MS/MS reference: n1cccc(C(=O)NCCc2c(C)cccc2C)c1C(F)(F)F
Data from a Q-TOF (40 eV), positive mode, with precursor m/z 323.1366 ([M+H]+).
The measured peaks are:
peakList = [
    (91.055, 10),
    (93.071, 3),
    (105.070, 31),
    (115.055, 5),
    (117.070, 7),
    (118.078, 6),
    (128.031, 2),
    (131.086, 31),
    (133.102, 100),
    (146.022, 8),
    (151.031, 3),
    (174.017, 9),
    (177.046, 4)
]
CCS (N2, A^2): 167.2
